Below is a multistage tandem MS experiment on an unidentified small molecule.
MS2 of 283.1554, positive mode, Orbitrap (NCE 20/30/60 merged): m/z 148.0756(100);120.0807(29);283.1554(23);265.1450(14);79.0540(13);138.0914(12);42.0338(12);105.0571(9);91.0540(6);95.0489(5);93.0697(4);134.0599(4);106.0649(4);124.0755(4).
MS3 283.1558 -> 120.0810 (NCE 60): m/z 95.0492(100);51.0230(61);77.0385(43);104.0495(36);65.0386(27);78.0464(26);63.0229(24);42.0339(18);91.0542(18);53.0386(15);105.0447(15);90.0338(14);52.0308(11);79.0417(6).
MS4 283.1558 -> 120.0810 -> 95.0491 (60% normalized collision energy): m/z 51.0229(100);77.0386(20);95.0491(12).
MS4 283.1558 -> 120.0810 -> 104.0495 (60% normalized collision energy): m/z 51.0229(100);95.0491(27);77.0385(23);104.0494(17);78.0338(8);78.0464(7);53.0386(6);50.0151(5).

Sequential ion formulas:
C16H19N4O+ -(C8H9N3O)-> C8H10N+ -(CH4)-> C7H6N+
adduct: [M+H]+
formula: C16H18N4O
smiles: CN(C)c1cccc(C(=O)Nc2nccnc2C2CC2)c1
